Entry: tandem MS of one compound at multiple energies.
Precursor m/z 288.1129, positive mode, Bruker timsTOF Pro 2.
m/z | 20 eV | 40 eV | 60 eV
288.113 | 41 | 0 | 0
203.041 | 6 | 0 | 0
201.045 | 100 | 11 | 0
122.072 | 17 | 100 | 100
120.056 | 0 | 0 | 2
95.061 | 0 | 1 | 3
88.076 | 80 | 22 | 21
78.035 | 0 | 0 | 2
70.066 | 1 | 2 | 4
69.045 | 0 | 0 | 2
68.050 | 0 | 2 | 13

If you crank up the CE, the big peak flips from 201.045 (C6H9N4O2S+) to 122.072 (C6H8N3+).
What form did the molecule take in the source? [M+H]+
Which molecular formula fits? C10H17N5O3S
What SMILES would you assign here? O=S(=O)(NC1CCCn2ncnc21)N1CCOCC1
Proper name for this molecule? N-{5H,6H,7H,8H-[1,2,4]triazolo[1,5-a]pyridin-8-yl}morpholine-4-sulfonamide
